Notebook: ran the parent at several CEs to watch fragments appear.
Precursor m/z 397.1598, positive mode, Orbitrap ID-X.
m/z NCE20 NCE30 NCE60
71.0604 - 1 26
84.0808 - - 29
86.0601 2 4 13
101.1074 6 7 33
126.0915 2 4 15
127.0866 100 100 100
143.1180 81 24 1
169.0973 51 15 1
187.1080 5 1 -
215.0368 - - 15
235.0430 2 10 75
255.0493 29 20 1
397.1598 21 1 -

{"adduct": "[M+H]+", "formula": "C17H19F3N6O2", "smiles": "CC(=O)N1CCN(C(=O)Nc2ccn(-c3ncccc3C(F)(F)F)n2)C(C)C1", "name": "4-acetyl-2-methyl-N-{1-[3-(trifluoromethyl)pyridin-2-yl]-1H-pyrazol-3-yl}piperazine-1-carboxamide"}
